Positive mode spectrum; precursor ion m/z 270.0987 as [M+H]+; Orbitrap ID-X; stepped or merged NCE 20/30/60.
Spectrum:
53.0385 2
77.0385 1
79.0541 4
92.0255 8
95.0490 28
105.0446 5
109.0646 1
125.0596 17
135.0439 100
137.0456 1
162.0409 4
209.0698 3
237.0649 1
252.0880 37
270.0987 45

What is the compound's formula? C13H11N5O2. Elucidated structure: COc1ccc(C(=O)Nc2nc3ncccn3n2)cc1.
